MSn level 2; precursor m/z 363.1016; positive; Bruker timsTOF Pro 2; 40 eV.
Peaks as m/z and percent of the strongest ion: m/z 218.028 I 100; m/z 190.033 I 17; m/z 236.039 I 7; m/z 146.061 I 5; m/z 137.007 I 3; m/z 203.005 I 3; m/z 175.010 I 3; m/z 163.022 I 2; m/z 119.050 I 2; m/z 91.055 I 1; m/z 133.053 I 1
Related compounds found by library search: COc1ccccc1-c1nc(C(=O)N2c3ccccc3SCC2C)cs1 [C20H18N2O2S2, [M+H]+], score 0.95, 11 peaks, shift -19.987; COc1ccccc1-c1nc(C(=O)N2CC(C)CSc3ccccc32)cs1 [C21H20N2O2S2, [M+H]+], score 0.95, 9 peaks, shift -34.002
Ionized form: [M+H]+
Formulas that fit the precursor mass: C17H18N2O5S (+1.9 ppm), C22H15FO4 (-3.1 ppm), C13H18N2O10 (-5.0 ppm), C20H20F2S2 (-8.6 ppm), C21H18N2S2 (+8.8 ppm); 125 CHNOPSFCl formulas within 10 ppm
Molecular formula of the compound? C17H18N2O5S
Interpreted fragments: 218.028 C11H8NO2S+; 190.033 C10H8NOS+
Annotated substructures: carboxylic acid; amide; methoxy; benzene ring; morpholine; thiazole
2D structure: COc1ccccc1-c1nc(C(=O)N2CCOC(CC(=O)O)C2)cs1
Identify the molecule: 2-{4-[2-(2-methoxyphenyl)-1,3-thiazole-4-carbonyl]morpholin-2-yl}acetic acid
